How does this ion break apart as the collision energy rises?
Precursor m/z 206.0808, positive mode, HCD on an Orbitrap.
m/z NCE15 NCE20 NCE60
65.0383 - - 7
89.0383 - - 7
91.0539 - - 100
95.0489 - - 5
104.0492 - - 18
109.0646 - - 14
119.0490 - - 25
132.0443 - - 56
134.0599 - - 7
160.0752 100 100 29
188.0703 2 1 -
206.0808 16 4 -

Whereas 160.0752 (C10H10NO+) is the most intense fragment under gentle conditions, 91.0539 (C7H7+) prevails under harsh ones.
Adduct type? [M+H]+
Q: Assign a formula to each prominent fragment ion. 160.0752 C10H10NO+; 132.0443 C8H6NO+; 119.0490 C8H7O+; 104.0492 C7H6N+; 91.0539 C7H7+
What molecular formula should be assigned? C11H11NO3
Any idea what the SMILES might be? c12ccccc1CN(C(C)C(=O)O)C2=O
